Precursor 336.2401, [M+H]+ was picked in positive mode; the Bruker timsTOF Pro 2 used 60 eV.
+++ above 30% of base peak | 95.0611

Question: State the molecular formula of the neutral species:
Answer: C17H29N5O2
Question: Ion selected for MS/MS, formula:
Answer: C17H30N5O2+
Question: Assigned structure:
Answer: CCN(Cc1cnn(C)c1)C(=O)CCNC(=O)NC1CCCCC1
Question: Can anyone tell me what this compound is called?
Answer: 3-[(cyclohexylcarbamoyl)amino]-N-ethyl-N-[(1-methyl-1H-pyrazol-4-yl)methyl]propanamide
